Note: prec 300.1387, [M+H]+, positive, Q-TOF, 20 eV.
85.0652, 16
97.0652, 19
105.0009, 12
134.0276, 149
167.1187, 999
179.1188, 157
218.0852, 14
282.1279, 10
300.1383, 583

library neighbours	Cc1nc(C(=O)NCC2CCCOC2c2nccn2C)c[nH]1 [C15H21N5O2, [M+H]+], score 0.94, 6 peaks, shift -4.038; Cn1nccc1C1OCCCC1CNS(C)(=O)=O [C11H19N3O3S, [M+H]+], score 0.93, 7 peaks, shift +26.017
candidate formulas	C13H21N3O3S (+3.5 ppm), C12H23ClFNO4 (+4.9 ppm), C10H19F2N3O5 (+7.2 ppm), C15H22ClNO3 (+8.7 ppm), C13H24ClF2NS (+9.4 ppm); 31 CHNOPSFCl formulas within 10 ppm
formula	C13H21N3O3S
fragments	179.1188 C10H15N2O+, 167.1187 C9H15N2O+, 134.0276 C4H8NO2S+
rdbe	5
smiles	Cn1nccc1C1OCCCC1CNS(=O)(=O)C1CC1
name	N-{[(2R,3S)-2-(1-methyl-1H-pyrazol-5-yl)oxan-3-yl]methyl}cyclopropanesulfonamide
